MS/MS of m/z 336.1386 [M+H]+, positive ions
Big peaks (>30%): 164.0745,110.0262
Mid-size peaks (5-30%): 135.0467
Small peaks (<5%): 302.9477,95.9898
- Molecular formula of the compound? C16H21N3O3S
- What's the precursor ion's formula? C16H22N3O3S+
- functional_groups: sulfone, nitrile, urea, benzene ring
- Translate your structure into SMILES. N1(C(=O)NCCc2cccc(C#N)c2)CCS(=O)(=O)CCC1C
- MS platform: Bruker timsTOF Pro 2
- Collision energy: 40 eV
- Collision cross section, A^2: 249.1
